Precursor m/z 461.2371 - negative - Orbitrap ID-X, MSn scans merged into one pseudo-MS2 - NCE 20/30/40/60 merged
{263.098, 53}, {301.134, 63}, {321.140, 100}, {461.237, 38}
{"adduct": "[M-H]-", "formula": "C27H31FN4O2", "precursor_ion": "C27H30FN4O2-", "groups": "amide; tertiary amine; benzene ring; pyridine; morpholine; pyrrolidine; aryl fluoride", "smiles": "c1cc(-c2cc(C(=O)NCCN3CCCC3)c3cc(F)ccc3n2)ccc1CN1CCOCC1"}
